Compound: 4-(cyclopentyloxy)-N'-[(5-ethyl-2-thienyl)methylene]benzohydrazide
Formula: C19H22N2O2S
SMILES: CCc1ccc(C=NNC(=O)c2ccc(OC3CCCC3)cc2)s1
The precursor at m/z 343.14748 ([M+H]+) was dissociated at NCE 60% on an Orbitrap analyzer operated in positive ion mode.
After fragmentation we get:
"65.03826","3" (C5H5+)
"67.05390","2" (C5H7+)
"95.04885","5" (C6H7O+)
"110.00565","2" (C5H4NS+)
"111.02601","6" (C6H7S+)
"111.04382","4"
"120.04417","4" (C7H6NO+)
"121.02815","100" (C7H5O2+)
"123.01345","15" (C6H5NS+)
"136.03914","11" (C7H6NO2+)
"138.03700","39" (C7H8NS+)
"155.06359","7" (C7H11N2S+)
